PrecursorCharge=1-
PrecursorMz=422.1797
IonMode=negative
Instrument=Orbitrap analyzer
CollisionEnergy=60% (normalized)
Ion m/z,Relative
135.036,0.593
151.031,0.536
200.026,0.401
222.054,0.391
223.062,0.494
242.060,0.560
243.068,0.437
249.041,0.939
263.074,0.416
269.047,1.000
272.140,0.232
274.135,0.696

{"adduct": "[M-H]-", "formula": "C20H24F3N5O2", "fragments": "272.140 C15H18N3O2-, 135.036 C7H4FN2-", "smiles": "CC1CCCCN1CC(=O)Nc1ccc(F)c(NC(=O)c2cnn(C)c2C(F)F)c1"}
